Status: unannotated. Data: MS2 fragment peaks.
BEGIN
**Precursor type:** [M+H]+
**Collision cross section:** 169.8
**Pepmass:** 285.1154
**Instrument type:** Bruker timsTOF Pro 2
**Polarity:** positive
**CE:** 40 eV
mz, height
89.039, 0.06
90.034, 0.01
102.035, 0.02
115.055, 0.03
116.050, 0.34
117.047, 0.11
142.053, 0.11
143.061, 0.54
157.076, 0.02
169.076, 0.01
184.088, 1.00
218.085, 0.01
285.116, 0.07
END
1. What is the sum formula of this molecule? C15H13FN4O
2. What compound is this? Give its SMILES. Cc1nc(C)c(F)c(Oc2ccc(-n3cccn3)cc2)n1
3. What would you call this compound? 5-fluoro-2,4-dimethyl-6-[4-(1H-pyrazol-1-yl)phenoxy]pyrimidine
